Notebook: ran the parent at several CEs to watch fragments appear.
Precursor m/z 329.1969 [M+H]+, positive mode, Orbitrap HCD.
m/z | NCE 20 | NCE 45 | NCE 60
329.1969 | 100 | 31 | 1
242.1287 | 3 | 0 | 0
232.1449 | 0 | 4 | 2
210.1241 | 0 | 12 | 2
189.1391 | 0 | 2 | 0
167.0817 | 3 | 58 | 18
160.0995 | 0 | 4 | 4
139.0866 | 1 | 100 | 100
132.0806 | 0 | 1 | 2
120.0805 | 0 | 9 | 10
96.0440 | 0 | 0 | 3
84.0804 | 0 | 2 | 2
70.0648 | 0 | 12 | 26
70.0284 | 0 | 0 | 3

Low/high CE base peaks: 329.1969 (C18H25N4O2+) / 139.0866 (C7H11N2O+).
Formula: C18H24N4O2
Smiles: O=C1C2CCCN2C(=O)N1CCN1CCN(c2ccccc2)CC1
Name: 2-[2-(4-phenyl-1-piperazinyl)ethyl]tetrahydro-1H-pyrrolo[1,2-c]imidazole-1,3(2H)-dione
